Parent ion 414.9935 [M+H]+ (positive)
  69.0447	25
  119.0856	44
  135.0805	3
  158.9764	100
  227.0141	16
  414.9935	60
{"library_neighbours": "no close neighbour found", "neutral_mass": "413.9860", "formula": "C18H14Cl4N2O", "precursor_ion": "C18H15Cl4N2O+", "fragments": "227.0141 C10H9Cl2N2+; 158.9764 C7H5Cl2+; 69.0447 C3H5N2+", "class": "Benzenoids > Benzene and substituted derivatives > Benzylethers", "smiles": "Clc1ccc(C(Cn2ccnc2)OCc2c(Cl)cccc2Cl)c(Cl)c1", "name": "Isoconazole", "instrument": "Orbitrap ID-X", "collision_energy": "NCE 20%"}
